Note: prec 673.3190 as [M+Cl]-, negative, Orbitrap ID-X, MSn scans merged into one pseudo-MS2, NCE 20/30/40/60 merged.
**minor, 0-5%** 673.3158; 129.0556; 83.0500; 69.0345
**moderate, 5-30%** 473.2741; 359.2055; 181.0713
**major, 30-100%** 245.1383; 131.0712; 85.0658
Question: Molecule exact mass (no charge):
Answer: 638.3514
Question: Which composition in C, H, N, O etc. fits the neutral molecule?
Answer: C30H54O14
Question: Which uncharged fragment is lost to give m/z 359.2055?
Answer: C12H23ClO7
Question: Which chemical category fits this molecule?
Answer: Peptidomimetics / Depsipeptides
Question: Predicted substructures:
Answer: ester, alcohol
Question: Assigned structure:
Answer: CCC(C)C(O)C(=O)OC(C(=O)OC(C(=O)OC(C(=O)OCC(O)C(O)C(O)C(O)CO)C(C)CC)C(C)CC)C(C)CC
